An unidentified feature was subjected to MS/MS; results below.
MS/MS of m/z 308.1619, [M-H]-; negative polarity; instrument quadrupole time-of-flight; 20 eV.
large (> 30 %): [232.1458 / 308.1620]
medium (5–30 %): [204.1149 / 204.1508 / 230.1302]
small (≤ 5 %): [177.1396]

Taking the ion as [M-H]-, the neutral mass is 308.1619 + 1.0073 = 309.1692 Da.
Formula: C15H23N3O4, +1.0 ppm, RDBE 6 (one of 21 candidates at 10 ppm).
The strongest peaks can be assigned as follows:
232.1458 C13H18N3O-, loss of C2H4O3
230.1302 C13H16N3O-, loss of C2H6O3
204.1508 C12H18N3-, loss of C3H4O4
204.1149 C11H14N3O-, loss of C4H8O3
So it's COCC1(C(=O)O)CCCN1C(=O)c1cn(C)nc1C(C)C, which fits C15H23N3O4.
